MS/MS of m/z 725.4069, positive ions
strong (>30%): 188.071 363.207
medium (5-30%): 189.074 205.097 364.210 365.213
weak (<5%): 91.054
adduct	[2M+H]+
formula	C23H26N2O2
precursor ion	C46H53N4O4+
fragments	363.207 C23H27N2O2+, 205.097 C11H13N2O2+, 188.071 C11H10NO2+
smiles	O=C(NCC1(c2ccccc2)CCCC1)c1cccc(N2CCCC2=O)c1
instrument	Bruker timsTOF Pro 2
collision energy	20/40/60 eV combined
ccs	273.8
